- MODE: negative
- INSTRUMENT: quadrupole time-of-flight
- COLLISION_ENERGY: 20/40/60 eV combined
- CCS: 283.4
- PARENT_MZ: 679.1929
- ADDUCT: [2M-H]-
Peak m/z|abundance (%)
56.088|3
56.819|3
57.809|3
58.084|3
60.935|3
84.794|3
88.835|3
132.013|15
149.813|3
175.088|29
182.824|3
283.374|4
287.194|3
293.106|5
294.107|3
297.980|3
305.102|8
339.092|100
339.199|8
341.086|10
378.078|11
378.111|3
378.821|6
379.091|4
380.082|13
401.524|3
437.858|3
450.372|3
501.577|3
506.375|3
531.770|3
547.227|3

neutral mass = 340.0994
formula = C17H16N4O2S
name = 3-(5-cyano-1H-pyrrole-3-carbonyl)-N-(4-methylphenyl)-1,3-thiazolidine-4-carboxamide
smiles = c1(NC(=O)C2CSCN2C(=O)c2c[nH]c(C#N)c2)ccc(C)cc1
